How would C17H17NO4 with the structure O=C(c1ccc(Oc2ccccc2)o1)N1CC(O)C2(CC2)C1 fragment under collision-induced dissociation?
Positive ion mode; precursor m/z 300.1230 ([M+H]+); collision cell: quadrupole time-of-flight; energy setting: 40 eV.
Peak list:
m/z 77.0395 <238> <C6H5+>; 103.0549 <132>; 131.0497 <354> <C9H7O+>; 187.0395 <1000> <C11H7O3+>.
